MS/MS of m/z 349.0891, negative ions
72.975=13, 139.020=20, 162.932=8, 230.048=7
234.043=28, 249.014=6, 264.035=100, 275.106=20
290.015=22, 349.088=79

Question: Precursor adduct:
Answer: [M-H]-
Question: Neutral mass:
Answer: 350.0968
Question: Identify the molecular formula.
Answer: C16H19ClN4OS
Question: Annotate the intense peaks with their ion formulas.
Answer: 290.015 C13H9ClN3OS-
Question: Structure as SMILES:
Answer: CCCNC(=O)CSc1cc(NCc2ccc(Cl)cc2)ncn1
Question: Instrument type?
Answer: Orbitrap ID-X
Question: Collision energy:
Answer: 20% (normalized)
